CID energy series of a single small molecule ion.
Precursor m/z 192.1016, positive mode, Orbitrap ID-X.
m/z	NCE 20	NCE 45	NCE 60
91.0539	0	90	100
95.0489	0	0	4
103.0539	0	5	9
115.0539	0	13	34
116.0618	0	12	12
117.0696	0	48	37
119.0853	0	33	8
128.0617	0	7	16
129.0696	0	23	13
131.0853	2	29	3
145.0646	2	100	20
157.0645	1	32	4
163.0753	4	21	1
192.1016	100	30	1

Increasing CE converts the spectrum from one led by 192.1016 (C11H14NO2+) to one led by 91.0539 (C7H7+).
{"adduct": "[M+H]+", "fragments": "163.0753 C10H11O2+; 157.0645 C11H9O+; 145.0646 C10H9O+; 131.0853 C10H11+; 129.0696 C10H9+; 128.0617 C10H8+; 119.0853 C9H11+; 117.0696 C9H9+", "formula": "C11H13NO2", "smiles": "O=C(O)c1ccc2c(c1)CCNCC2"}
